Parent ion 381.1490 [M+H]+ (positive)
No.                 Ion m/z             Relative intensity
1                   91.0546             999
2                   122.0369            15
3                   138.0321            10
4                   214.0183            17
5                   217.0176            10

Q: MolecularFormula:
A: C18H24N2O5S
Q: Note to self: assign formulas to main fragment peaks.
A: 91.0546 C7H7+
Q: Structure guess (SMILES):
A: COC(=O)c1c(C)oc(C)c1S(=O)(=O)N(CCCN)Cc1ccccc1
Q: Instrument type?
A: Bruker timsTOF Pro 2
Q: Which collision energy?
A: 60 eV
